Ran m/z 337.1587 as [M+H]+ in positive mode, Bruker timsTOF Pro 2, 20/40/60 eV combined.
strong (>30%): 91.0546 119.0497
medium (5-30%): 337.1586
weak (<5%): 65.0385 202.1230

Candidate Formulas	C15H18F2N6O (+1.2 ppm), C11H23F3N2O6 (+1.8 ppm), C17H24N2O3S (+2.0 ppm); 50 CHNOPSFCl formulas within 10 ppm
Formula	C17H24N2O3S
Smiles	Cc1ccccc1C(=O)N1CCC(N2CCS(=O)(=O)CC2)CC1
Name	4-[1-(2-methylbenzoyl)piperidin-4-yl]-1lambda6-thiomorpholine-1,1-dione
